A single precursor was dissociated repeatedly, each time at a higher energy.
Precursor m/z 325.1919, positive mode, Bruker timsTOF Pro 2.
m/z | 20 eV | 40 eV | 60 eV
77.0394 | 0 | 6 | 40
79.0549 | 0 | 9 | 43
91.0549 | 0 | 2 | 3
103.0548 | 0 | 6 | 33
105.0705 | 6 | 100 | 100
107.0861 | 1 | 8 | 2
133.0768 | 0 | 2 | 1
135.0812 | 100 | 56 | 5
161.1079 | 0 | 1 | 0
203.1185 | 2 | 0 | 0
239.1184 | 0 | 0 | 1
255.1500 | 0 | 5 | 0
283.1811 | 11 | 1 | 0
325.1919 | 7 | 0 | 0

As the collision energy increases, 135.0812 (C9H11O+) gives way to 105.0705 (C8H9+) as the dominant ion.
Adduct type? [M+H]+
Dominant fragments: 283.1811 C18H23N2O+; 135.0812 C9H11O+; 105.0705 C8H9+; 103.0548 C8H7+; 79.0549 C6H7+; 77.0394 C6H5+
Which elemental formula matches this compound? C20H24N2O2
Name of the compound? 1-{5-[(2-methoxy-5-methylphenyl)methyl]-2,3,4,5-tetrahydro-1H-1,5-benzodiazepin-1-yl}ethan-1-one
Q: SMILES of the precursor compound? c1cc(C)cc(CN2CCCN(C(C)=O)c3ccccc32)c1OC
